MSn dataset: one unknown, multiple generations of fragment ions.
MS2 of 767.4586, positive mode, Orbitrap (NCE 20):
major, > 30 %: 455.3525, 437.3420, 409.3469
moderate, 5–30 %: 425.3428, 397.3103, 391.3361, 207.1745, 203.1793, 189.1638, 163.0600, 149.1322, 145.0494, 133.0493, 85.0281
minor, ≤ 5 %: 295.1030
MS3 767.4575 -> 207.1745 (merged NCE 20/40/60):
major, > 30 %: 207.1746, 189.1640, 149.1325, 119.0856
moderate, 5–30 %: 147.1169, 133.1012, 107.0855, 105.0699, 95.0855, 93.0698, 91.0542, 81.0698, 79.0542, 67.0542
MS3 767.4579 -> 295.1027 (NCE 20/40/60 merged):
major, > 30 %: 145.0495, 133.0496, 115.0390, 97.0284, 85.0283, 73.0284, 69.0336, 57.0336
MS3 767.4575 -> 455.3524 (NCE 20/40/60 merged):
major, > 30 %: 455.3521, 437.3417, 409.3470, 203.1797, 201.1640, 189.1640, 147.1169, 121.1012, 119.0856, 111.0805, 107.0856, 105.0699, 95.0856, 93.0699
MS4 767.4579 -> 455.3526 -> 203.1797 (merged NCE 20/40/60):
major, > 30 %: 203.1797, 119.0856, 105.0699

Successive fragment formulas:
C41H67O13+ -(C27H44O12)-> C14H23O+
C41H67O13+ -(C30H48O4)-> C11H19O9+
C41H67O13+ -(C11H20O10)-> C30H47O3+ -(C15H24O3)-> C15H23+
1. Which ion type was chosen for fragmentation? [M+H]+
2. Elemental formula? C41H66O13
3. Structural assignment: CC1(C)CCC2(C(=O)O)CCC3(C)C(=CCC4C5(C)CCC(OC6OCC(O)C(O)C6OC6OC(CO)C(O)C(O)C6O)C(C)(CO)C5CCC43C)C2C1
4. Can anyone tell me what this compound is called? Cauloside C
5. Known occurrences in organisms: Hedera taurica, Caulophyllum thalictroides, Caulophyllum robustum and 9 more
